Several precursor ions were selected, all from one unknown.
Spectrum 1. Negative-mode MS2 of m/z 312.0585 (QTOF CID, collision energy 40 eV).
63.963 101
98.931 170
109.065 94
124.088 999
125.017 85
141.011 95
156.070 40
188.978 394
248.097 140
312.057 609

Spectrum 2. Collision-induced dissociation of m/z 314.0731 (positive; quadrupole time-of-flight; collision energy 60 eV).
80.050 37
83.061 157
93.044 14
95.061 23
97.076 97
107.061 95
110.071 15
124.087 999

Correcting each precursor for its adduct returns 313.0658 from 312.0585 as [M-H]-, 313.0658 from 314.0731 as [M+H]+.
{"formula": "C13H16ClN3O2S", "fragments": "from the [M-H]- precursor, 188.978 C7H6ClO2S-; 125.017 C7H6Cl-; 124.088 C6H10N3-; 63.963 O2S-", "smiles": "Cc1ccc(S(=O)(=O)Nc2c(C)c(C)nn2C)c(Cl)c1"}
